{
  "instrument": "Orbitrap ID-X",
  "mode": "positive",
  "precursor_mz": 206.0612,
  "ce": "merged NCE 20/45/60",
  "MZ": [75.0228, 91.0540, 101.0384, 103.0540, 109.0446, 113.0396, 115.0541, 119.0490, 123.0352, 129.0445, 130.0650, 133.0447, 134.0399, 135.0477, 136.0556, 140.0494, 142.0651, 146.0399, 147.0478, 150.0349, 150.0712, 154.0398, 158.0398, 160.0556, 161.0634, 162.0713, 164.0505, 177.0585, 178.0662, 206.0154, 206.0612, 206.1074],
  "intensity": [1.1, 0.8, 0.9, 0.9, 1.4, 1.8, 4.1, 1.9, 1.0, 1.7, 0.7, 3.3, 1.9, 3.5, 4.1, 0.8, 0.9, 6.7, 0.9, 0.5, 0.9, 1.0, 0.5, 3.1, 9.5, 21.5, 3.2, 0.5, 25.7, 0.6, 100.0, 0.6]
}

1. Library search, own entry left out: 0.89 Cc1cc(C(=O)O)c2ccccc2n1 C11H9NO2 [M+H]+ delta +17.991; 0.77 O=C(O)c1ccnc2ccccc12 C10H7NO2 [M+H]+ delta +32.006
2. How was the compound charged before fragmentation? [M+H]+
3. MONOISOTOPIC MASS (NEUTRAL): 205.0539
4. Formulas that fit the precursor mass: C11H8FNO2 (+0.1 ppm), C6H9ClFN5 (+4.3 ppm), C6H11F4NS (-4.4 ppm)
5. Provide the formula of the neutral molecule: C11H8FNO2
6. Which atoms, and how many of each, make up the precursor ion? C11H9FNO2+
7. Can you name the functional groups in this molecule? carboxylic acid, benzene ring, pyridine, aryl fluoride
8. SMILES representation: Cc1cc(C(=O)O)c2ccc(F)cc2n1
